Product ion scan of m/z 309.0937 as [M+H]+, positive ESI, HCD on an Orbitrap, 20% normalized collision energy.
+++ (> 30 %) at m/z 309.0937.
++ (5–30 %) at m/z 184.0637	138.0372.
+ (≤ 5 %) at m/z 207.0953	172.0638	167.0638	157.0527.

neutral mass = 308.0862
formula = C14H17ClN4S
precursor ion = C14H18ClN4S+
rdbe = 8
smiles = Clc1cnn(CC2CN(Cc3nc4c(s3)CCC4)C2)c1
